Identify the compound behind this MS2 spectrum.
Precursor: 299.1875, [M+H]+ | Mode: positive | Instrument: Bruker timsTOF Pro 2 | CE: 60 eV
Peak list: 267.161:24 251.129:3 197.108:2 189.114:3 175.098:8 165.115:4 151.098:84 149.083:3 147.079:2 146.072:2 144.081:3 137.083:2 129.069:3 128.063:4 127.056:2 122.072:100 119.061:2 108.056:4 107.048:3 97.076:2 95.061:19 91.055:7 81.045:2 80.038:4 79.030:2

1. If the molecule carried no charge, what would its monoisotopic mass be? 298.1794
2. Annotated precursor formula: C17H23N4O+
3. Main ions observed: 267.161 C16H19N4+; 175.098 C9H11N4+; 151.098 C7H11N4+; 122.072 C6H8N3+; 91.055 C7H7+
4. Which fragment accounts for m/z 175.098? C9H11N4+
5. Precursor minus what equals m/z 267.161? CH4O
6. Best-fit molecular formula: C17H22N4O
7. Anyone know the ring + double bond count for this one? 9
8. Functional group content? alcohol, aniline nitrogen, benzene ring, pyrrolidine, pyrimidine
9. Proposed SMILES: CN(C)c1nccc(N2CCC(CO)(c3ccccc3)C2)n1
